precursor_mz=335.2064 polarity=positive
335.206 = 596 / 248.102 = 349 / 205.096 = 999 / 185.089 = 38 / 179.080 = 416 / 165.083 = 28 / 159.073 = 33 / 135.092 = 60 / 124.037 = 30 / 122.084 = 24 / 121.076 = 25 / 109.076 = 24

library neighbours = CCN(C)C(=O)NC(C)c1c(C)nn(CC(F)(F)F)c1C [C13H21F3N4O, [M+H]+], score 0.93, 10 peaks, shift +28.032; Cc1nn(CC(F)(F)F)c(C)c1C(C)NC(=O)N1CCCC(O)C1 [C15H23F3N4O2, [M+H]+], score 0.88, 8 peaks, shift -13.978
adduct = [M+H]+
neutral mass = 334.1980
candidate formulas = C12H27ClN8O (-1.5 ppm), C15H25F3N4O (+3.2 ppm), C18H24F2N4 (+6.6 ppm), C20H30O2S (+7.4 ppm); 22 CHNOPSFCl formulas within 10 ppm
formula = C15H25F3N4O
fragments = 248.102 C10H13F3N3O+, 205.096 C9H12F3N2+, 179.080 C7H10F3N2+, 159.073 C7H9F2N2+
name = 1-{1-[3,5-dimethyl-1-(2,2,2-trifluoroethyl)-1H-pyrazol-4-yl]ethyl}-3-(2-methylbutan-2-yl)urea
smiles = CCC(C)(C)NC(=O)NC(C)c1c(C)nn(CC(F)(F)F)c1C
instrument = Bruker timsTOF Pro 2
collision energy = 20/40/60 eV combined
ccs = 179.3
